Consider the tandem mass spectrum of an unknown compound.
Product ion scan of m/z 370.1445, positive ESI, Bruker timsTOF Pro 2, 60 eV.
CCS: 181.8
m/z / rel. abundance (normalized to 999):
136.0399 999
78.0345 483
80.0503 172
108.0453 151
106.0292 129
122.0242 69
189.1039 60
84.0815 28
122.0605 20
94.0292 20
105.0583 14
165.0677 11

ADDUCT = [M+H]+
FORMULA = C16H23N3O5S
SMILES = O1CCN(S(=O)(=O)C2CCCN(C(=O)c3cccnc3OC)C2)CC1
